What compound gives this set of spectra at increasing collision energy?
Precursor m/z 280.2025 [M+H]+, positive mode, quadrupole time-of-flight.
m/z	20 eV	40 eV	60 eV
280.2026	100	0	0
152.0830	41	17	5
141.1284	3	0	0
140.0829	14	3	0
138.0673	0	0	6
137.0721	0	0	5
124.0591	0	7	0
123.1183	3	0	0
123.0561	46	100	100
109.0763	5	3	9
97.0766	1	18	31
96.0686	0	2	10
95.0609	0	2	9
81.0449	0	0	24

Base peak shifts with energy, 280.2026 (C15H26N3O2+) first, then 123.0561 (C6H7N2O+) at the top of the ramp.
Formula: C15H25N3O2
Smiles: Cc1cc(C(=O)NCC2CCOC2C(C)(C)C)n(C)n1
